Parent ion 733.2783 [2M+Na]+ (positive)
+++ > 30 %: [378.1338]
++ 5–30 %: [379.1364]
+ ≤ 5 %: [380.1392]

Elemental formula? C18H18FN5O2
Assign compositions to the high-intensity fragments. 378.1338 C18H18FN5NaO2+
Which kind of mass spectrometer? Bruker timsTOF Pro 2
Which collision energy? 60 eV
Collision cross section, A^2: 257.4
